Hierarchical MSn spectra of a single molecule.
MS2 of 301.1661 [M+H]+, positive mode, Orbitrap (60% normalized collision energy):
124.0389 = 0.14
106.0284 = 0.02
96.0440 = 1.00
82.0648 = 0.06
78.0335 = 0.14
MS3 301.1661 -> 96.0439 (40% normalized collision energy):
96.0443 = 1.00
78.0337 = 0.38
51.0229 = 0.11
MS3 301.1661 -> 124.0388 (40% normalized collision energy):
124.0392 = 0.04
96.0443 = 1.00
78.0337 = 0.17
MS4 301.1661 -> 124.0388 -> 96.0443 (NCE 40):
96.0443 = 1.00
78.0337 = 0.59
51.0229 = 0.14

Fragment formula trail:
C16H21N4O2+ -(C11H15N3O)-> C5H6NO+
What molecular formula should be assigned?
C16H20N4O2
Translate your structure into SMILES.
N1(C(=O)c2ccccn2)CCC(c2nnc(C(C)C)o2)CC1
